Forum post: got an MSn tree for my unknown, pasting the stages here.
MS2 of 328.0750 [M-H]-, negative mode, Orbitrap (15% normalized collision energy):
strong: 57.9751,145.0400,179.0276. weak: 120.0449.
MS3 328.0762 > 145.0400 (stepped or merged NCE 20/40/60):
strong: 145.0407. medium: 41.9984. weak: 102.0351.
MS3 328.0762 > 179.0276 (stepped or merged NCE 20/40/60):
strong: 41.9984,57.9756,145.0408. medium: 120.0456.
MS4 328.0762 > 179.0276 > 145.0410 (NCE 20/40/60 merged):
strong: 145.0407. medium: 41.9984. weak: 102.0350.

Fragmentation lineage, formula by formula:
C16H14N3O3S- -(C8H9NO2S)-> C8H5N2O-
C16H14N3O3S- -(C8H7NO2)-> C8H7N2OS- -(H2S)-> C8H5N2O-
{"formula": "C16H15N3O3S", "smiles": "COc1cccc(NC(=O)NC(=S)NC(=O)c2ccccc2)c1", "name": "N-benzoyl-N'-(3-methoxyphenyl)dicarbonimidothioic diamide"}
